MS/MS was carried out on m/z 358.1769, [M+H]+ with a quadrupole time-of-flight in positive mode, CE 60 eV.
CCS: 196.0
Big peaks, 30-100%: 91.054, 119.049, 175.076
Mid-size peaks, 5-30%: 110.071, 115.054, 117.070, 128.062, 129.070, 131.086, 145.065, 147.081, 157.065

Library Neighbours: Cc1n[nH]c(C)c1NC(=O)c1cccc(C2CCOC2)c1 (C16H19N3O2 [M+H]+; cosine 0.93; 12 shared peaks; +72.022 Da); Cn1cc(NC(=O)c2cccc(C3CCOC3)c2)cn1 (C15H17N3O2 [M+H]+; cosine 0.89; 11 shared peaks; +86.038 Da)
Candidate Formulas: C20H19N7 (-1.6 ppm), C19H23N3O4 (+2.1 ppm), C14H29FNO6P (-5.7 ppm), C16H24F5NO2 (-8.7 ppm); 53 CHNOPSFCl formulas within 10 ppm
Formula: C19H23N3O4
Precursor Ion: C19H24N3O4+
Diagnostic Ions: 91.054 = benzyl/tropylium
Smiles: Cc1nn(CCC(=O)O)c(C)c1NC(=O)c1cccc(C2CCOC2)c1
Name: 3-{3,5-dimethyl-4-[3-(oxolan-3-yl)benzamido]-1H-pyrazol-1-yl}propanoic acid
